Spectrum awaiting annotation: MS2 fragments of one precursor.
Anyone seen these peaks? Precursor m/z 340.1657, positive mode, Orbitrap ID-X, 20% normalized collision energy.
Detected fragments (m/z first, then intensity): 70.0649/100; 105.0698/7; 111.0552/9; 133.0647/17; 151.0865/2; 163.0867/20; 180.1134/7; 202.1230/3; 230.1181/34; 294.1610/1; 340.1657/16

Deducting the [M+H]+ adduct from the precursor gives 340.1657 - 1.0073 = 339.1584 Da.
Exam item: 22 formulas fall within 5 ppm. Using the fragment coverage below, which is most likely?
C19H21N3O3 +0.4 ppm, 100%
C14H22ClN7O +2.9 ppm, 99%
C16H22FN3O4 -3.0 ppm, 100%
C13H22N7O2P +3.4 ppm, 99%
C12H18FN9O2 +4.9 ppm, 99%
Equal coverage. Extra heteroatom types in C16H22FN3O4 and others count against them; C19H21N3O3 stands (+0.4 ppm, RDBE 11).
Interpretation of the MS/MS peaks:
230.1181 C14H16NO2+, loss of C5H6N2O
180.1134 C9H14N3O+, loss of C10H8O2
163.0867 C9H11N2O+, loss of C10H11NO2
133.0647 C9H9O+, loss of C10H13N3O2
111.0552 C5H7N2O+, loss of C14H15NO2
105.0698 C8H9+, loss of C11H13N3O3
70.0649 C4H8N+, loss of C15H14N2O3; pyrrolinium (proline/pyrrolidine immonium)
Taken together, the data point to Cc1ccc(OC2CCN(C(=O)C3Cc4ccccc4CO3)C2)nn1 (C19H21N3O3).
Stereo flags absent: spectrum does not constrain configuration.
